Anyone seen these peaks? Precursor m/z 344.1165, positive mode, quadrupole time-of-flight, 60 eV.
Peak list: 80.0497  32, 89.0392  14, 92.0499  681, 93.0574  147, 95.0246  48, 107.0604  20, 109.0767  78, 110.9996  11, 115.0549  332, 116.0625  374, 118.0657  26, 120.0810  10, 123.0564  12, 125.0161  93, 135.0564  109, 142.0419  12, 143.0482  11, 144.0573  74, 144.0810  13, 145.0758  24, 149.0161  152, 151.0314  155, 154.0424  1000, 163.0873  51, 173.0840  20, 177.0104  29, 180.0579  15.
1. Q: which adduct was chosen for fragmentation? [M+H]+
2. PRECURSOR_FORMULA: C18H19ClN3O2+
3. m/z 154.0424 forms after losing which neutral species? C10H10N2O2
4. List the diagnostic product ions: 125.0161 = chlorobenzyl
5. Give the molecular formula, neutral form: C18H18ClN3O2
6. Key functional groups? amide; lactam; benzene ring; pyridine; aryl chloride
7. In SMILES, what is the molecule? CN1C(=O)CC(C(=O)NCc2cccnc2)C1c1cccc(Cl)c1
